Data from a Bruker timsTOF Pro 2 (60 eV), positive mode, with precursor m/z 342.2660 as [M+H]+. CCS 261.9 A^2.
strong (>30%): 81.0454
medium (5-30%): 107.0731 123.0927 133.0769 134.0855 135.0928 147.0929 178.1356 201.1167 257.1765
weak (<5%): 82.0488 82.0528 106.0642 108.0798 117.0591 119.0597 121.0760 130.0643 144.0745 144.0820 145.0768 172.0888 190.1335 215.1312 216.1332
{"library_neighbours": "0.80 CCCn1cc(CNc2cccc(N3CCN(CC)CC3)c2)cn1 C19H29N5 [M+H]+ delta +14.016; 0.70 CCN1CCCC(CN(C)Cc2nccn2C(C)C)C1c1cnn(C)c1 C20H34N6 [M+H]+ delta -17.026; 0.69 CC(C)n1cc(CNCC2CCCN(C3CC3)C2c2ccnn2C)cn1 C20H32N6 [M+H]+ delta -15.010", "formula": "C20H31N5", "fragments": "257.1765 C15H21N4+; 147.0929 C9H11N2+; 135.0928 C8H11N2+; 123.0927 C7H11N2+; 81.0454 C4H5N2+", "name": "N-{[1-(propan-2-yl)-1H-pyrazol-4-yl]methyl}-3-[4-(propan-2-yl)piperazin-1-yl]aniline", "smiles": "c1ccc(NCc2cnn(C(C)C)c2)cc1N1CCN(C(C)C)CC1"}
